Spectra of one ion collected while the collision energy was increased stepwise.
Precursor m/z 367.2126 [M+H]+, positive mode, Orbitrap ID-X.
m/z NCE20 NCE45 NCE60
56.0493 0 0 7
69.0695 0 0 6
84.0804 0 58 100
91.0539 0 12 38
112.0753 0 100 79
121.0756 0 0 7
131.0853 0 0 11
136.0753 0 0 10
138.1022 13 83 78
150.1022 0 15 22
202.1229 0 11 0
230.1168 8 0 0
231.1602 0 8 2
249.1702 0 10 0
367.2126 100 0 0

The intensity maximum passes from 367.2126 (C21H27N4O2+) at low energy to 84.0804 (C5H10N+) at high energy.
FRAGMENTS: 202.1229 C13H16NO+, 150.1022 C8H12N3+, 138.1022 C7H12N3+, 112.0753 C6H10NO+, 91.0539 C7H7+, 84.0804 C5H10N+
FORMULA: C21H26N4O2
SMILES: Cn1nc2c(c1NC(=O)C1CCCN(C(=O)Cc3ccccc3)C1)CCC2
